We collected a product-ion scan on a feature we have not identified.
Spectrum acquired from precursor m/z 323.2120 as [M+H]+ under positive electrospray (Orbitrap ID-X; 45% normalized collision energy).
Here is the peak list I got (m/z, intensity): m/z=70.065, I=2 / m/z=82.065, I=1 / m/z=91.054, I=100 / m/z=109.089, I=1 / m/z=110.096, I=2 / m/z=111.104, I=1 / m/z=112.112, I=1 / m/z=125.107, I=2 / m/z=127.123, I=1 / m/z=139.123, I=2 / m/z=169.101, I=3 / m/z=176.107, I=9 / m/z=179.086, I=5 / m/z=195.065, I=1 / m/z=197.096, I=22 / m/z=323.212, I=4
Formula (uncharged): C21H26N2O
Suggested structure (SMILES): c1ccc(COc2ccccc2CNC2CN3CCC2CC3)cc1
